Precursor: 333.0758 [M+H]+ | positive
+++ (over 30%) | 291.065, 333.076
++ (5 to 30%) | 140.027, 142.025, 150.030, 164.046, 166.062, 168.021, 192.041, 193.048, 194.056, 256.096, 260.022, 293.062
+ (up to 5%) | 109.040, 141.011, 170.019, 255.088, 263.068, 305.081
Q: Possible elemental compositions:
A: C8H19Cl2N6O2P (+0.3 ppm), C7H15Cl2FN8O2 (+1.9 ppm), C15H13ClN4O3 (+2.7 ppm), C14H21O3PS2 (+4.7 ppm), C12H23Cl2O4P (-7.8 ppm); 98 CHNOPSFCl formulas within 10 ppm
Q: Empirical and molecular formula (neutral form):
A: C15H13ClN4O3
Q: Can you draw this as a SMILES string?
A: Cc1cc(Cl)ccc1NC(=O)c1nn(C)c(=O)c2noc(C)c12
Q: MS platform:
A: Bruker timsTOF Pro 2
Q: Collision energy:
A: 20 eV
Q: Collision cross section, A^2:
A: 179.6
